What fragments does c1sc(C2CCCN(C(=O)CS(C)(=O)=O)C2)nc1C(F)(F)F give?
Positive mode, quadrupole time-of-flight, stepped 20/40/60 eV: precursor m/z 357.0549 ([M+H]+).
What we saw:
78.9853 25
165.9946 125
180.0098 58
188.0353 53
204.0098 36
206.0259 62
208.0410 410
219.0328 24
220.0413 174
235.0523 92
237.0679 176
255.0611 95
337.0499 78
357.0561 999
